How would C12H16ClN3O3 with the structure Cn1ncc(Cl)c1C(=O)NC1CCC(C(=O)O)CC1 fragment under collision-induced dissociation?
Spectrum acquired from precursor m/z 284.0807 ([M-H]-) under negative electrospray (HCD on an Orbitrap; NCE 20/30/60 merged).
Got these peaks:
41.9981 25 CNO-
52.0187 6 C3H2N-
72.9719 6
87.9954 38
115.0063 39 C4H4ClN2-
124.0762 16 C7H10NO-
125.0602 12 C7H9O2-
158.0119 6 C5H5ClN3O-
168.0659 100 C8H10NO3-
284.0799 94 C12H15ClN3O3-
